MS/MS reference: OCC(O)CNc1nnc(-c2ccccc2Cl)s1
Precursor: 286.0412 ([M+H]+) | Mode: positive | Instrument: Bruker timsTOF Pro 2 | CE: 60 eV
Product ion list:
160.0086|3%; 137.0035|100%; 118.0552|3%; 111.0003|12%; 102.0347|28%; 99.0001|3%; 90.0350|7%; 86.0061|2%; 75.0225|7%; 74.0152|2%
